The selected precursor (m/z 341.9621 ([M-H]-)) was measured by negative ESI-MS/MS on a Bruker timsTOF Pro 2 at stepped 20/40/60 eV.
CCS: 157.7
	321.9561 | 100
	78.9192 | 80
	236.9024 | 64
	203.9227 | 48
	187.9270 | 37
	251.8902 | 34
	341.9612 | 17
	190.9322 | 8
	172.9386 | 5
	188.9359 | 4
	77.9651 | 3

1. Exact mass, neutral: 342.9689
2. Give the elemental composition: C10H12BrF2NO3S
3. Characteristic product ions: 78.9192 = bromide
4. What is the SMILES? CCC(CO)NS(=O)(=O)c1ccc(F)c(Br)c1F
